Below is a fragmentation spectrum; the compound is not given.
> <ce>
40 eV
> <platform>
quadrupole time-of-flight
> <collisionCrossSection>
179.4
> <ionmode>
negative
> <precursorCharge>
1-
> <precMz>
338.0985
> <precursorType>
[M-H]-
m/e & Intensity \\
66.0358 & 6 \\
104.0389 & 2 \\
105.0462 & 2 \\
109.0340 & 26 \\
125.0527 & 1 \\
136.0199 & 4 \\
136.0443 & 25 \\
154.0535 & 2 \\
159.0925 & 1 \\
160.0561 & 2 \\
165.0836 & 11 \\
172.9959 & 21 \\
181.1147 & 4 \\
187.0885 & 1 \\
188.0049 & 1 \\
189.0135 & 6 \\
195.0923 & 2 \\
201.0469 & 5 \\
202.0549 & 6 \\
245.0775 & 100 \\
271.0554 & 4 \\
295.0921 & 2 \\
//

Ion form [M-H]-; neutral M computed as 338.0985 + 1.0073 = 339.1058.
Only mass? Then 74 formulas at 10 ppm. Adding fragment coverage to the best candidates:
C16H22NO3PS -0.1 ppm, 100%
C15H18FN3O3S +1.4 ppm, 100%
C10H19ClFN7OS +4.0 ppm, 99%
C9H19FN7O2PS +4.5 ppm, 100%
C18H17N3O2S +4.8 ppm, 98%
C16H22NO3PS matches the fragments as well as C15H18FN3O3S; still, the formula is C15H18FN3O3S (+1.4 ppm, RDBE 8).
MS2 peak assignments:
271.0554 C11H12FN2O3S-, loss of C4H5N
245.0775 C10H14FN2O2S-, loss of C5H3NO
201.0469 C11H6FN2O-, loss of C4H11NO2S
189.0135 C6H6FN2O2S-, loss of C9H11NO
172.9959 C6H4FNO2S-, loss of C9H13N2O
136.0443 C4H10NO2S-, loss of C11H7FN2O
136.0199 C7H3FNO-, loss of C8H14N2O2S
Explained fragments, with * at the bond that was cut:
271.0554 *C(=O)Nc1ccc(F)c(S(=O)(=O)NC(C)(C)C)c1
245.0775 *Nc1ccc(F)c(S(=O)(=O)NC(C)(C)C)c1
201.0469 *c1cc(NC(=O)c2ccc[nH]2)ccc1F
189.0135 *Nc1ccc(F)c(S(=O)(=O)N*)c1
The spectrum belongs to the C15H18FN3O3S compound CC(C)(C)NS(=O)(=O)c1cc(NC(=O)c2ccc[nH]2)ccc1F.
